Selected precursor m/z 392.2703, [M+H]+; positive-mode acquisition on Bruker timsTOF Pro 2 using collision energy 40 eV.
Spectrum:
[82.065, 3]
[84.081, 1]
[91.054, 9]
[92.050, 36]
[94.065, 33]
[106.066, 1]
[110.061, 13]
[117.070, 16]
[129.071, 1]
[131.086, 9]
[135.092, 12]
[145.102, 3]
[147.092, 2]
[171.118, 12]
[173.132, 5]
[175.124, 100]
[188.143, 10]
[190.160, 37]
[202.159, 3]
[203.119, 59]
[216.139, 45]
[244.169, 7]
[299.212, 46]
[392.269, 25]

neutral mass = 391.2624
precursor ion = C25H34N3O+
fragments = 299.212 C19H27N2O+, 216.139 C14H18NO+, 203.119 C12H15N2O+, 190.160 C13H20N+, 175.124 C11H15N2+, 117.070 C9H9+, 94.065 C6H8N+, 92.050 C6H6N+
formula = C25H33N3O
rdbe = 11
groups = amide, tertiary amine, benzene ring, pyridine, piperidine
smiles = C1CN(C(=O)C2CCCN(Cc3cccnc3)C2)CCC1CCc1ccccc1
